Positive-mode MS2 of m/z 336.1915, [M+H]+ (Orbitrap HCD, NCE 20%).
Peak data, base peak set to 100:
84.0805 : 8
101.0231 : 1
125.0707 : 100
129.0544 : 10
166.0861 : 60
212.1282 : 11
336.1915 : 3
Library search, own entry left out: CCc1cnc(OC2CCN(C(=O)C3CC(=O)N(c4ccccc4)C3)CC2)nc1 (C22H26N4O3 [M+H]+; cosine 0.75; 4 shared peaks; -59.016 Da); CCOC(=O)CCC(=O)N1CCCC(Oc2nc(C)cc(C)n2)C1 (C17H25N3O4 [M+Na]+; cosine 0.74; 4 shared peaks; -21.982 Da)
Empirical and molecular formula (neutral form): C17H25N3O4
Q: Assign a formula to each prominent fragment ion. 212.1282 C11H18NO3+, 166.0861 C9H12NO2+, 129.0544 C6H9O3+, 125.0707 C6H9N2O+, 84.0805 C5H10N+
Motif-indicating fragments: 84.0805 = tetrahydropyridinium (piperidine type)
Substructures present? ester, amide, piperidine, pyrimidine
Propose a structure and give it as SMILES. CCOC(=O)CCC(=O)N1CCC(Oc2cc(C)nc(C)n2)CC1
